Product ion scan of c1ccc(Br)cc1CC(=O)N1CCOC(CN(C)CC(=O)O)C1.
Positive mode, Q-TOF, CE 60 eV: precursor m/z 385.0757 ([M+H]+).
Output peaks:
70.0666:5[C4H8N+] 74.0599:21[C3H8NO+] 82.0655:16[C5H8N+] 89.0408:3[C7H5+] 90.0420:2 90.0462:15[C7H6+] 100.0761:31[C5H10NO+] 102.0554:25[C4H8NO2+] 128.0719:22[C6H10NO2+] 168.9651:100[C7H6Br+]
Collision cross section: 173.6
